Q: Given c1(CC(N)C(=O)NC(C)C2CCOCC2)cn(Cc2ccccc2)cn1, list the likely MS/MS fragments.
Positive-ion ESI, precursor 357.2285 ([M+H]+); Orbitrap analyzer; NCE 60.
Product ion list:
91.0538:100[C7H7+] 200.1182:15[C12H14N3+] 109.0631:5[C5H7N3+] 171.0916:2[C11H11N2+] 144.0805:2
